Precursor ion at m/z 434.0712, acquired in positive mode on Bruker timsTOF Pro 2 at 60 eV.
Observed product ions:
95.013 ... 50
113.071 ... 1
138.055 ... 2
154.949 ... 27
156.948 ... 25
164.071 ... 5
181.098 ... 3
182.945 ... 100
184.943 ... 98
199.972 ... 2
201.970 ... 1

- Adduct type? [M+H]+
- What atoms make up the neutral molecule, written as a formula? C19H20BrN3O4
- Can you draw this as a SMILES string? O=C(NCCC(=O)N1CCN(C(=O)c2ccoc2)CC1)c1ccc(Br)cc1
